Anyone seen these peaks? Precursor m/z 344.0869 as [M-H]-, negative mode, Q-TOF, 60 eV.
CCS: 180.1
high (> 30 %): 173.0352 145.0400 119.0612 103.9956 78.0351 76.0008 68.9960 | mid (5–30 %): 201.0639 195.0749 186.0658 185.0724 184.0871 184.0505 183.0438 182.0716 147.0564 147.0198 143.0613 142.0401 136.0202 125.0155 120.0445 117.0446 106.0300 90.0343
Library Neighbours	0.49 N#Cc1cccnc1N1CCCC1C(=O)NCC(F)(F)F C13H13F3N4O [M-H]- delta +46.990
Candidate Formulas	C14H14F3N3O4 (+1.6 ppm), C8H15F3N7O3P (+4.5 ppm), C11H15N5O8 (+6.1 ppm); 82 CHNOPSFCl formulas within 10 ppm
Formula	C14H14F3N3O4
Fragments	173.0352 C9H5N2O2-; 119.0612 C7H7N2-; 68.9960 CF3-
Rdbe	8
Smiles	O=C(O)c1ccc(C(=O)N2CCCC2C(=O)NCC(F)(F)F)nc1
